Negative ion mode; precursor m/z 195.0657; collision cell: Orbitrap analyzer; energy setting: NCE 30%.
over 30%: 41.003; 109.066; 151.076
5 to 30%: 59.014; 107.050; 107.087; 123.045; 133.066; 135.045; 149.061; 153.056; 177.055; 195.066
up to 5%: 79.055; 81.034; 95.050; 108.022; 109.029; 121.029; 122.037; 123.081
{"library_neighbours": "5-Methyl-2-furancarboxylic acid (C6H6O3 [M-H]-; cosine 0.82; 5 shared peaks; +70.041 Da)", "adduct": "[M-H]-", "formula": "C10H12O4", "fragments": "151.076 C9H11O2-, 135.045 C8H7O2-, 109.066 C7H9O-, 107.087 C8H11-, 41.003 C2HO-", "neutral_losses": "CO2 (carbon dioxide) to 151.076; C2H4O2 (acetic acid) to 135.045", "rdbe": "5", "class": "Organoheterocyclic compounds > Pyrans > Pyranones and derivatives", "smiles": "Cc1oc(=O)ccc1CCCC(=O)O"}
